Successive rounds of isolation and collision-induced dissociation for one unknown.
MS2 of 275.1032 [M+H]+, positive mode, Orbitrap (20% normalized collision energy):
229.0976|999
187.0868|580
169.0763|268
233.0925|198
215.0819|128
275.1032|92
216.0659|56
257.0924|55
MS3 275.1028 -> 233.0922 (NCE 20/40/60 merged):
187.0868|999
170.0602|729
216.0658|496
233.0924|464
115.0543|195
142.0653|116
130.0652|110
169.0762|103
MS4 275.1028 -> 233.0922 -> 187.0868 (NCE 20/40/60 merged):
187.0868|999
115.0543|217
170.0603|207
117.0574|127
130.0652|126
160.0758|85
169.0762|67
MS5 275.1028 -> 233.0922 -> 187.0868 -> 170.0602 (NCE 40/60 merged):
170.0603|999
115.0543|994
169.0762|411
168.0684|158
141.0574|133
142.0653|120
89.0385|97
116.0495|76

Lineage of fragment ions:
C14H15N2O4+ -(C2H2O)-> C12H13N2O3+ -(CH2O2)-> C11H11N2O+ -(H3N)-> C11H8NO+
{"formula": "C14H14N2O4", "smiles": "CC(=O)NC(Cc1c[nH]c2ccccc(=O)c12)C(=O)O"}
